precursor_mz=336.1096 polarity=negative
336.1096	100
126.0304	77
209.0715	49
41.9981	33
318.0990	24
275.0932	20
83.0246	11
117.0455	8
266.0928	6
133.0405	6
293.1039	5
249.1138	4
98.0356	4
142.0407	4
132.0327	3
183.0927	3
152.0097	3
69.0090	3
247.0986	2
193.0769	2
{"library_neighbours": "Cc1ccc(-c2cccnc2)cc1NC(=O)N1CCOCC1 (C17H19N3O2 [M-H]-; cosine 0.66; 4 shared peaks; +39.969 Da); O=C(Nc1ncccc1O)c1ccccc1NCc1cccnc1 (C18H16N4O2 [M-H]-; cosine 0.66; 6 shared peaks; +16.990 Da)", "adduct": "[M-H]-", "candidate_formulas": "C17H15N5O3 (-1.8 ppm), C12H15F4N5O2 (+2.0 ppm), C10H21F2NO9 (-4.6 ppm); 30 CHNOPSFCl formulas within 5 ppm", "formula": "C17H15N5O3", "precursor_ion": "C17H14N5O3-", "fragments": "318.0990 C17H12N5O2-, 275.0932 C16H11N4O-, 209.0715 C13H9N2O-, 133.0405 C7H5N2O-, 126.0304 C4H4N3O2-, 117.0455 C7H5N2-, 83.0246 C3H3N2O-, 41.9981 CNO-", "smiles": "[nH]1c(=O)[nH]c(C(=O)Nc2ccccc2Nc2ccccc2)c(N)c1=O", "instrument": "Orbitrap ID-X", "collision_energy": "stepped or merged NCE 20/30/60"}
